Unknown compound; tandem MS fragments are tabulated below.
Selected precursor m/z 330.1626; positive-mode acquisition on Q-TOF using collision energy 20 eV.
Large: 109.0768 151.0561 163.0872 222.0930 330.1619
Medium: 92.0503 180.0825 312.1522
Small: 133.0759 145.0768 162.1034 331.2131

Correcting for [M+H]+, the parent compound comes out at 330.1626 - 1.0073 = 329.1553 Da.
40 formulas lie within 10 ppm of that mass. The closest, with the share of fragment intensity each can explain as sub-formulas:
C15H21F2N3O3 +0.7 ppm, 99%
C10H19N9O4 -2.1 ppm, 99%
C19H24NO2P +2.6 ppm, 99%
C18H20FN3O2 +4.2 ppm, 99%
C21H19N3O +7.6 ppm, 99%
Fragments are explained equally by C18H20FN3O2 and C10H19N9O4; identified formula C18H20FN3O2 (+4.2 ppm, RDBE 10).
Peak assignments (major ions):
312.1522 C18H19FN3O+, loss of water (H2O)
222.0930 C12H13FNO2+, loss of C6H8N2
180.0825 C10H11FNO+, loss of C8H10N2O
151.0561 C9H8FO+, loss of C9H13N3O
What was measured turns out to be Cc1cc(C(=O)NCCC(=O)NCc2ccccn2)cc(C)c1F, i.e. C18H20FN3O2.
